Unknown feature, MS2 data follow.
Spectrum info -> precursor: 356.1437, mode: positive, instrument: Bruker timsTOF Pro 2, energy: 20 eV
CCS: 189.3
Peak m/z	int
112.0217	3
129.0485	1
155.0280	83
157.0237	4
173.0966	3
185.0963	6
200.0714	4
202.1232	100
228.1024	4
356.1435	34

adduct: [M+H]+
formula: C19H21N3O2S
smiles: O=C(NCCc1cscn1)N1CCC2(C=Cc3ccccc3O2)CC1
name: N-[2-(1,3-thiazol-4-yl)ethyl]spiro[chromene-2,4'-piperidine]-1'-carboxamide
